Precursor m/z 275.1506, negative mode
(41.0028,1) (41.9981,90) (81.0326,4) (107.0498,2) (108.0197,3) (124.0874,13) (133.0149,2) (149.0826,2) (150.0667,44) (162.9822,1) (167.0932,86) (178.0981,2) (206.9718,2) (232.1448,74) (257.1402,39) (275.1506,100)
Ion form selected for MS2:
[M-H]-
Formulas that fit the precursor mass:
C9H21ClN8 (+0.4 ppm), C14H28OS2 (-1.0 ppm), C13H24O6 (+2.1 ppm), C14H20N4O2 (-2.7 ppm); 5 CHNOPSFCl formulas within 5 ppm
Assigned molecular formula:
C14H20N4O2
What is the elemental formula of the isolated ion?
C14H19N4O2-
Peak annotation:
232.1448 C13H18N3O-, 167.0932 C7H11N4O-, 41.9981 CNO-
rdbe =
7
Structural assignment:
CC#CCCCC(=O)Nc1c(C(N)=O)n[nH]c1C(C)C
Instrument:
Orbitrap ID-X
Collision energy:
NCE 20/30/60 merged
